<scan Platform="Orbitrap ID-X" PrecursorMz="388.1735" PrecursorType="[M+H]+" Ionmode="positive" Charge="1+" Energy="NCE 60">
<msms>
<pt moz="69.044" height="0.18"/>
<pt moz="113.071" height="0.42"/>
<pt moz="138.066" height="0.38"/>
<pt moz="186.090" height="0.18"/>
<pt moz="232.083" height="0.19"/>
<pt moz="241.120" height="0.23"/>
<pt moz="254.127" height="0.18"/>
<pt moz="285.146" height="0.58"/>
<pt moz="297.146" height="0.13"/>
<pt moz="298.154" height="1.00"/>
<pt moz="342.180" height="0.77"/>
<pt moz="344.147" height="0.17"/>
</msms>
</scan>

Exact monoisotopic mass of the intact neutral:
387.1655
Loss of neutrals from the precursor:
NO2 (a nitro radical) to 342.180
Formula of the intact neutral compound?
C17H21N7O4
Double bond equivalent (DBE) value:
11
Identify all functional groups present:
aniline nitrogen, nitro, benzene ring, morpholine
Deduced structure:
O=[N+]([O-])c1ccc(Nc2nc(N3CCOCC3)nc(N3CCOCC3)n2)cc1
